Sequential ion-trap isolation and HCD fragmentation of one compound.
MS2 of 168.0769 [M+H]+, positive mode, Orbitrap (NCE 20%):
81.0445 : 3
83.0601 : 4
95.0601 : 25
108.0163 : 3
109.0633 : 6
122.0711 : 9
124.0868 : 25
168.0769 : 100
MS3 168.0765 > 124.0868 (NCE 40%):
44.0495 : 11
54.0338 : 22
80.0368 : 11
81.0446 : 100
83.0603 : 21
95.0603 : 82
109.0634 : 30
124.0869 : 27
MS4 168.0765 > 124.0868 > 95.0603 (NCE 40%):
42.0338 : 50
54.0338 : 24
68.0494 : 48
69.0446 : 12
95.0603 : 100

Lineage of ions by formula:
C7H10N3O2+ -(CO2)-> C6H10N3+ -(CH3N)-> C5H7N2+
Formula: C7H9N3O2
Smiles: c1(N(C)CC(=O)O)cnccn1
